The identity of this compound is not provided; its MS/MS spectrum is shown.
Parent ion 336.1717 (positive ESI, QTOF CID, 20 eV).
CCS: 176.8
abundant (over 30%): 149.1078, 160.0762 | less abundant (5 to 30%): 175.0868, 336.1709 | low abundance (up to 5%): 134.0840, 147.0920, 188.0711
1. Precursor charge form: [M+H]+
2. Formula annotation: C20H21N3O2
3. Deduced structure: COc1cccc2[nH]cc(CC(=O)N3CCN(C)c4ccccc43)c12
